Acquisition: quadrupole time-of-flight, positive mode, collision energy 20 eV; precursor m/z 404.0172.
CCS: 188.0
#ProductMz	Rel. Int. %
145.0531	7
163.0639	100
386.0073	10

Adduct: [M+H]+
Formula: C16H12ClF2NO5S
Smiles: O=C(O)c1cccc2c1N(S(=O)(=O)c1ccc(OC(F)F)c(Cl)c1)CC2
